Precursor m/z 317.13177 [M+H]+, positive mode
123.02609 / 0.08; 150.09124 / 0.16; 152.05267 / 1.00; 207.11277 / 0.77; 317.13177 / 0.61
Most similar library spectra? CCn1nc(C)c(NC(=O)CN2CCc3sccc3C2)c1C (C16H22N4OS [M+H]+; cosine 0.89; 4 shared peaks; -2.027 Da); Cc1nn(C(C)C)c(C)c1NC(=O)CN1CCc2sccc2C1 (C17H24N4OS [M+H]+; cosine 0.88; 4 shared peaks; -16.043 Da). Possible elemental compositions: C17H20N2O2S (-0.2 ppm), C15H14F2N6 (-1.0 ppm), C25H16 (-2.2 ppm), C12H21ClN6S (+2.5 ppm); 25 CHNOPSFCl formulas within 5 ppm. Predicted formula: C17H20N2O2S. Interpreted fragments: 207.11277 C11H15N2O2+; 152.05267 C8H10NS+; 150.09124 C9H12NO+; 123.02609 C7H7S+. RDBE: 9. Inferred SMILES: CCOc1ccc(NC(=O)CN2CCc3sccc3C2)cc1. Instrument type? Orbitrap ID-X. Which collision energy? NCE 20%.
